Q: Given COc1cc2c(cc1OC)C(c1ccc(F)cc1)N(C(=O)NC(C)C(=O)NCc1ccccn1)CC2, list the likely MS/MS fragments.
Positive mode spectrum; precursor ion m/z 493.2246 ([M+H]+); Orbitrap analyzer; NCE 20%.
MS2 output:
strong (>30%): 109.0761 [C6H9N2+] 314.1189 [C18H17FNO3+] 385.1560 [C21H22FN2O4+]
medium (5-30%): 206.0927 [C10H12N3O2+] 288.1397 [C17H19FNO2+]
weak (<5%): 357.1613 [C20H22FN2O3+] 493.2245 [C27H30FN4O4+]
